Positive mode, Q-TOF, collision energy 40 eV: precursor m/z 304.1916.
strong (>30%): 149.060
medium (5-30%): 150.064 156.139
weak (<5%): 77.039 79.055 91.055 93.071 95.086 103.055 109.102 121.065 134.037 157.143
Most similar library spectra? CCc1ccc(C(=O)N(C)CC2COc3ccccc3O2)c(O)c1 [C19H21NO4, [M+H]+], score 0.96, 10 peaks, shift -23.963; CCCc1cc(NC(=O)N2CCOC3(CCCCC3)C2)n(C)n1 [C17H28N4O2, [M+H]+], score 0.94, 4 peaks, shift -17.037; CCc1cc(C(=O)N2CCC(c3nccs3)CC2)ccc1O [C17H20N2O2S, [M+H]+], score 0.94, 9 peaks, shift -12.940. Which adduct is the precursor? [M+H]+. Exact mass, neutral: 303.1834. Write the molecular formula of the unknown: C18H25NO3. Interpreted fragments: 156.139 C9H18NO+; 149.060 C9H9O2+. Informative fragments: 91.055 = benzyl/tropylium, 77.039 = phenyl. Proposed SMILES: CCc1ccc(C(=O)N2CCC(C3CCOCC3)C2)c(O)c1.
